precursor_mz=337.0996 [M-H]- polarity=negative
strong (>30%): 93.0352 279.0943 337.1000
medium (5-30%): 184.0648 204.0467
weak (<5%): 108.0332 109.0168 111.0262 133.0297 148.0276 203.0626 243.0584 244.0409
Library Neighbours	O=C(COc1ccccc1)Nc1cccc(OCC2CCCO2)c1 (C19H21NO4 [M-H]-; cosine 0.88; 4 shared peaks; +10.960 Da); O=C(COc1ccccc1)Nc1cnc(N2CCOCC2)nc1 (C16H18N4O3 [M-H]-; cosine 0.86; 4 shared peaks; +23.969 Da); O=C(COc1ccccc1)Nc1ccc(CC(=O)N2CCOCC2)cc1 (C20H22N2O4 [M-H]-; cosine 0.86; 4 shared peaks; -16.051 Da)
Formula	C19H15FN2O3
Fragments	184.0648 C11H8N2O-, 111.0262 C6H4FO-, 108.0332 C5H4N2O-
Smiles	O=C(COc1ccccc1)Nc1ccc(Oc2ccc(F)cc2)nc1
Instrument	Bruker timsTOF Pro 2
Collision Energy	stepped 20/40/60 eV
Ccs	187.0
